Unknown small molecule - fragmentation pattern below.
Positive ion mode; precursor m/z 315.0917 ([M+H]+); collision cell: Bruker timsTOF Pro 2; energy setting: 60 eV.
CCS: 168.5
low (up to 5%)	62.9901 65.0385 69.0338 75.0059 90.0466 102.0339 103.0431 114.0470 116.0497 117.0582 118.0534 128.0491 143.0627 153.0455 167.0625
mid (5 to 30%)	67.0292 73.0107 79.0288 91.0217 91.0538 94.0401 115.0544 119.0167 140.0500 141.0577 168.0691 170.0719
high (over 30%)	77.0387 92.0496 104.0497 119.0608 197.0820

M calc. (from [M+H]+): 315.0917 - 1.0073 = 314.0844 Da
Elemental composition C15H14N4O2S (+2.2 ppm, RDBE 11), picked from 66 formulas within 10 ppm.
Product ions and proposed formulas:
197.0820 C11H9N4+, loss of C4H6O2S
119.0167 C4H7O2S+, loss of C11H8N4
91.0217 C3H7OS+, loss of C12H8N4O
77.0387 C6H5+, loss of C9H10N4O2S; phenyl
73.0107 C3H5S+, loss of C12H10N4O2
This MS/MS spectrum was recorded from c1ccccc1-c1nnc2ccc(SCC(C)C(=O)O)nn12, which has the formula C15H14N4O2S.
